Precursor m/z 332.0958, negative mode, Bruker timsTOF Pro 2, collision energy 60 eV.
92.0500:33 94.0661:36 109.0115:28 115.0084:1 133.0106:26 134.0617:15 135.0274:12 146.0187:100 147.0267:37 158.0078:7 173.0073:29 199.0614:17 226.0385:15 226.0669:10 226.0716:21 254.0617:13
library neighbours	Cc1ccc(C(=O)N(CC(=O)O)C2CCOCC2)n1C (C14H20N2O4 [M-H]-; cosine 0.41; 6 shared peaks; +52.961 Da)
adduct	[M-H]-
neutral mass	333.1035
formula	C17H19NO4S
fragments	173.0073 C10H5OS-; 147.0267 C9H7S-; 146.0187 C9H6S-; 94.0661 C6H8N-; 92.0500 C6H6N-
smiles	COCC1(C(=O)O)CCN(C(=O)Cc2csc3ccccc23)C1
